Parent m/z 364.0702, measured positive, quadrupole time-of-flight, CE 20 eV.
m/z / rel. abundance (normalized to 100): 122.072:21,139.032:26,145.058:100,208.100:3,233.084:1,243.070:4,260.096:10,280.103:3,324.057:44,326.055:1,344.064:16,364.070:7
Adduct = [M+H]+
Formula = C14H16ClF2N3O2S
Smiles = Cn1cc(C(F)F)c(CNS(=O)(=O)CCc2cccc(Cl)c2)n1
